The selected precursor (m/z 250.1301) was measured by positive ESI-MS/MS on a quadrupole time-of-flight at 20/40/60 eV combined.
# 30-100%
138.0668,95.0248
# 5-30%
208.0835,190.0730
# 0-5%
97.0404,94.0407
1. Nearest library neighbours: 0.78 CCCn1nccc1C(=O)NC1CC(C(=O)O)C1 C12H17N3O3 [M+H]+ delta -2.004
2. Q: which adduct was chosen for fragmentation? [M+H]+
3. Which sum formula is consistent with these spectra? C11H15N5O2
4. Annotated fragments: 208.0835 C8H10N5O2+, 190.0730 C8H8N5O+, 138.0668 C6H8N3O+, 97.0404 C4H5N2O+, 95.0248 C4H3N2O+
5. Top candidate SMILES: CC(NC(=O)c1ccnn1C(C)C)c1ncon1
